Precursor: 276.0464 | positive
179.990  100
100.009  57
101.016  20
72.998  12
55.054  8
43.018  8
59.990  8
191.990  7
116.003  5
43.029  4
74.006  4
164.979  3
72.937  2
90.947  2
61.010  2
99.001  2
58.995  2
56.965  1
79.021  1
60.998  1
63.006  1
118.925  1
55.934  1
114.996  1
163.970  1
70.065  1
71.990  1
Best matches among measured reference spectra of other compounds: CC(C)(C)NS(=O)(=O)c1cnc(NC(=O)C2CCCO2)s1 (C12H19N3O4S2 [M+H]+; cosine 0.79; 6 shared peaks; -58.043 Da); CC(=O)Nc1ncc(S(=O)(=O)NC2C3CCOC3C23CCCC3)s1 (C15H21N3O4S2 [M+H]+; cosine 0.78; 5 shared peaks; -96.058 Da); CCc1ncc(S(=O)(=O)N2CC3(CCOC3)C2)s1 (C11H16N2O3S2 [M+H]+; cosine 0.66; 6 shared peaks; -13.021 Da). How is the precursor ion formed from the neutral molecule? [M+H]+. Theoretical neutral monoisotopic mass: 275.0398. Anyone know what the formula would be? C9H13N3O3S2. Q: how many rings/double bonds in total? 5. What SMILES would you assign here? CC(=O)Nc1ncc(S(=O)(=O)NCC2CC2)s1. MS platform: Orbitrap ID-X. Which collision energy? NCE 60.
